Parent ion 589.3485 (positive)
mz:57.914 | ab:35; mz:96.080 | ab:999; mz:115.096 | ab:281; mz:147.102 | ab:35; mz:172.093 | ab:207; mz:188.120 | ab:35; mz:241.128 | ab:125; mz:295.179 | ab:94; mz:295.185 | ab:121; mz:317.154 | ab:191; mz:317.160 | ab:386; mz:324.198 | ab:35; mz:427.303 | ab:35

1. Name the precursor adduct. [2M+H]+
2. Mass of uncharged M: 294.1692
3. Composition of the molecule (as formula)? C14H22N4O3
4. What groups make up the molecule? amide, alcohol, piperidine
5. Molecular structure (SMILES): O=C(COCC1CC1)N1CCCC(O)(Cn2ccnn2)C1
6. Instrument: Bruker timsTOF Pro 2
7. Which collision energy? 60 eV
8. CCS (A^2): 231.9
